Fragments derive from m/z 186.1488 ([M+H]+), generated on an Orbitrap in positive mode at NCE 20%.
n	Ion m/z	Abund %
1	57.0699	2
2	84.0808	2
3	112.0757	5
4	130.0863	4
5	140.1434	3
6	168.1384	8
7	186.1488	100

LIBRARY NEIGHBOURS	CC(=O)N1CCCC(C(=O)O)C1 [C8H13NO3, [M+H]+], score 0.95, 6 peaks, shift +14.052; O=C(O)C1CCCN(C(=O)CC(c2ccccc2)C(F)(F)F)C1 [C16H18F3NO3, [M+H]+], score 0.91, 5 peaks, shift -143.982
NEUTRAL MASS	185.1416
FORMULA	C10H19NO2
RDBE	2
SMILES	CC(C)CN1CCCC(C(=O)O)C1
